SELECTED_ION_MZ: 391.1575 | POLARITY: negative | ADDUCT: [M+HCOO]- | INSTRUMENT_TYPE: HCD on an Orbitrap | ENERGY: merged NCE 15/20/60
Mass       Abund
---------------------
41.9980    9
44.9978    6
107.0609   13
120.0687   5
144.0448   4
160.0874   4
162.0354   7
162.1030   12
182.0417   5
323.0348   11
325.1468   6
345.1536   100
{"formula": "C18H20F2N4O", "smiles": "O=C(NC(c1ccccc1)C(F)F)N1CCn2nc(C3CC3)cc2C1"}
